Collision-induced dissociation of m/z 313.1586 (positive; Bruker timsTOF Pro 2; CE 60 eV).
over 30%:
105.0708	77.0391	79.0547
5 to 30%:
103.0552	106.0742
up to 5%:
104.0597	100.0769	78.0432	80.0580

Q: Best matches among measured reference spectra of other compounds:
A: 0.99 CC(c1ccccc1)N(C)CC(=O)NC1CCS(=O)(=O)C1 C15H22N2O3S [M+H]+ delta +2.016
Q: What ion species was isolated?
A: [M+H]+
Q: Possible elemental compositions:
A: C13H18F2N6O (+1.0 ppm), C15H22ClFN4 (-1.2 ppm), C15H24N2O3S (+1.8 ppm), C14H26ClFO4 (+3.1 ppm), C10H25ClN6OS (+4.5 ppm); 35 CHNOPSFCl formulas within 10 ppm
Q: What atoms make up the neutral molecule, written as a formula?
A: C15H24N2O3S
Q: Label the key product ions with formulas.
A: 105.0708 C8H9+; 103.0552 C8H7+; 79.0547 C6H7+; 77.0391 C6H5+
Q: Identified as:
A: 1-(3-methylphenyl)-N-[1-(morpholin-4-yl)propan-2-yl]methanesulfonamide
Q: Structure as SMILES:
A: C(c1cccc(C)c1)S(=O)(=O)NC(C)CN1CCOCC1
